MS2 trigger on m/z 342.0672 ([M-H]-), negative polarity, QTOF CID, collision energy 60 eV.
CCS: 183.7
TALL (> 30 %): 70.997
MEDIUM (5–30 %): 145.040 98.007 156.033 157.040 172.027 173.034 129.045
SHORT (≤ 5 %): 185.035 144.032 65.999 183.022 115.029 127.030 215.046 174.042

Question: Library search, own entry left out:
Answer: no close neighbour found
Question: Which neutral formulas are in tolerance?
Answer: C15H13N5O3S (+1.7 ppm), C12H20ClFNO5P (-2.0 ppm), C14H17NO7S (+5.5 ppm), C8H15F5N3O4P (+7.1 ppm), C11H15ClN7O2P (+9.2 ppm); 94 CHNOPSFCl formulas within 10 ppm
Question: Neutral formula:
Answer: C15H13N5O3S
Question: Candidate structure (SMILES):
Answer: COC(=O)c1cn(-c2cccc(NC(=O)c3scnc3C)c2)nn1
